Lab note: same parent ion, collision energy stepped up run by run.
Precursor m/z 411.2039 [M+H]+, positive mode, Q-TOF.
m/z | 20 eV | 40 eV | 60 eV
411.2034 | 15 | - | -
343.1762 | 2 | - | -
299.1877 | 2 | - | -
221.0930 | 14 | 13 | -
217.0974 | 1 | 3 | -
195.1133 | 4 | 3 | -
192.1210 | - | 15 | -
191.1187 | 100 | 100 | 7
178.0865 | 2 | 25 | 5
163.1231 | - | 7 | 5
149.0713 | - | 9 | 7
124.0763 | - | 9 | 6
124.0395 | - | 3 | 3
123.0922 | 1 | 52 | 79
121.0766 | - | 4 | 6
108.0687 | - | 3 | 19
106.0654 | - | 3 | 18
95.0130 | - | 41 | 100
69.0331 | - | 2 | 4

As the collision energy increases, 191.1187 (C11H15N2O+) gives way to 95.0130 (C5H3O2+) as the dominant ion.
- Annotated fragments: 221.0930 C11H13N2O3+; 191.1187 C11H15N2O+; 178.0865 C10H12NO2+; 123.0922 C7H11N2+; 108.0687 C6H8N2+; 106.0654 C7H8N+; 95.0130 C5H3O2+
- Elemental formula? C22H26N4O4
- What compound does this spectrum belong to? N-[3-({[1-(furan-3-carbonyl)piperidin-4-yl]carbamoyl}amino)-4-methylphenyl]cyclopropanecarboxamide
- Please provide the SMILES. Cc1ccc(NC(=O)C2CC2)cc1NC(=O)NC1CCN(C(=O)c2ccoc2)CC1
